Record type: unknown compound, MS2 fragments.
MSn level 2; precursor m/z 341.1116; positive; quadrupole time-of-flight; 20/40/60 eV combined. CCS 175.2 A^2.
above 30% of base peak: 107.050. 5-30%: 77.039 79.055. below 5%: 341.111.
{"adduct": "[M+H]+", "precursor_ion": "C16H16F3N2O3+", "fragments": "107.050 C7H7O+; 77.039 C6H5+", "formula": "C16H15F3N2O3", "smiles": "CN(Cc1cccc(O)c1)C(=O)c1cccc(OCC(F)(F)F)n1"}
